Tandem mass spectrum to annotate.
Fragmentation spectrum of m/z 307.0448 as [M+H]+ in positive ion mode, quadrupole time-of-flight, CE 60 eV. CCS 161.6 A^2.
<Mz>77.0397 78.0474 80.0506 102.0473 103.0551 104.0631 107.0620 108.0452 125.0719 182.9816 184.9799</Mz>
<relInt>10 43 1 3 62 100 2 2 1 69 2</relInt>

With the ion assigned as [M+H]+, the free molecule has mass 307.0448 - 1.0073 = 306.0375.
The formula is C14H15BrN2O (+2.4 ppm, RDBE 8).
Which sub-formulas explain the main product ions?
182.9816 C8H8Br+, loss of C6H8N2O
104.0631 C8H8+, loss of C6H8BrN2O
103.0551 C8H7+, loss of C6H9BrN2O
102.0473 C8H6+, loss of C6H10BrN2O
77.0397 C6H5+, loss of C8H11BrN2O; phenyl
Fragment-to-structure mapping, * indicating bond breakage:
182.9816 *Cc1ccc(C)cc1Br
104.0631 *Cc1ccc(C)cc1*
103.0551 *Cc1ccc(C)cc1*
102.0473 *Cc1ccc(C)cc1*
Final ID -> Cc1ccc(CNc2ccc(CO)cn2)c(Br)c1 | C14H15BrN2O
